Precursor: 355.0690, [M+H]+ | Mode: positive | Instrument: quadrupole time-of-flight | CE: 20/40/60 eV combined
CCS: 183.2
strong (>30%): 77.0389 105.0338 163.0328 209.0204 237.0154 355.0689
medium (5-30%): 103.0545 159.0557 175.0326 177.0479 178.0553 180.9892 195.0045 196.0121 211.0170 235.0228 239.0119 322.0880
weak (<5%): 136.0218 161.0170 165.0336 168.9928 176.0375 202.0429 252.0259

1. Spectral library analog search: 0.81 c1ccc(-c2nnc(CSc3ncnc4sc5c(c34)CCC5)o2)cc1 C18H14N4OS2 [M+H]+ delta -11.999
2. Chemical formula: C17H14N4OS2
3. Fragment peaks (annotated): 209.0204 C9H9N2S2+; 196.0121 C8H8N2S2+; 195.0045 C8H7N2S2+; 163.0328 C8H7N2S+; 77.0389 C6H5+
4. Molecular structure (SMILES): Cc1sc2ncnc(SCc3nnc(-c4ccccc4)o3)c2c1C
